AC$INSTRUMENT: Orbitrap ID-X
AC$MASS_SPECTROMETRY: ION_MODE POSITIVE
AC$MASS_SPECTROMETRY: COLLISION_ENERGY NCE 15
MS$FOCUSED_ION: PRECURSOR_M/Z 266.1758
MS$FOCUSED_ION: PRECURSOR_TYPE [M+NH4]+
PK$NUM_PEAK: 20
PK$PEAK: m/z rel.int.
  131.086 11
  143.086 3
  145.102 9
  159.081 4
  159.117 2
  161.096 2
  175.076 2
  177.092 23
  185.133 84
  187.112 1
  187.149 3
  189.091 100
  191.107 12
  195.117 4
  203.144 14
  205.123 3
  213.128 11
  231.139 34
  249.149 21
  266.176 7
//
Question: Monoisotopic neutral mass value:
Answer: 248.1412
Question: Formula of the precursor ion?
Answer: C15H24NO3+
Question: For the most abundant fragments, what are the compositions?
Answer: 249.149 C15H21O3+; 231.139 C15H19O2+; 213.128 C15H17O+; 203.144 C14H19O+; 191.107 C12H15O2+; 189.091 C12H13O2+; 185.133 C14H17+; 177.092 C11H13O2+
Question: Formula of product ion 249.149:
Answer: C15H21O3+
Question: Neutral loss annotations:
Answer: H3N (ammonia from the adduct) to 249.149
Question: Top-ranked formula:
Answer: C15H20O3
Question: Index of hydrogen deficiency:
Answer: 6
Question: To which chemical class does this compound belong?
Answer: Lipids and lipid-like molecules > Prenol lipids > Terpene lactones
Question: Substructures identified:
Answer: lactone; epoxide
Question: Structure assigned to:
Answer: Arteannuin B
Question: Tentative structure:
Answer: C=C1C(=O)OC23C1CCC(C)C2CCC1(C)OC13
